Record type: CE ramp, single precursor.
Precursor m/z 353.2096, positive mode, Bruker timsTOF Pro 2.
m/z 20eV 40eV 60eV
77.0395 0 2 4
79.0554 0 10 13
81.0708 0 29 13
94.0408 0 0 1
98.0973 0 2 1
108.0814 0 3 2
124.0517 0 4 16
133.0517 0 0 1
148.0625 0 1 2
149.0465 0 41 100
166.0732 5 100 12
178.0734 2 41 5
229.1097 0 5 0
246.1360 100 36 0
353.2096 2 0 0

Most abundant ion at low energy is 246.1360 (C12H16N5O+); at high energy it is 149.0465 (C6H5N4O+).
- Selected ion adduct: [M+H]+
- MS2 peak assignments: 246.1360 C12H16N5O+; 178.0734 C7H8N5O+; 166.0732 C6H8N5O+; 149.0465 C6H5N4O+; 81.0708 C6H9+; 79.0554 C6H7+
- Which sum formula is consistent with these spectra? C19H24N6O
- Translate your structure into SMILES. Cc1ccccc1NC1(CNc2nc3c(cnn3C)c(=O)[nH]2)CCCC1
